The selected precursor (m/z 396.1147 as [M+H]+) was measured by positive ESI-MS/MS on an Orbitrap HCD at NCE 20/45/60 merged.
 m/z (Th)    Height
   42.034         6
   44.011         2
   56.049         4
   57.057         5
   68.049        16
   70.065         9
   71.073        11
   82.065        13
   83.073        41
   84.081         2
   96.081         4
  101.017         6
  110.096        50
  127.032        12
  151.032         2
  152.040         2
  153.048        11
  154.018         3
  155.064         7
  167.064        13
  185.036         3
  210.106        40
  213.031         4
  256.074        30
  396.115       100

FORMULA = C18H22ClN3O3S
SMILES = COC(=O)c1ccc(OCCN2CCCC(c3nnc(C)s3)C2)c(Cl)c1
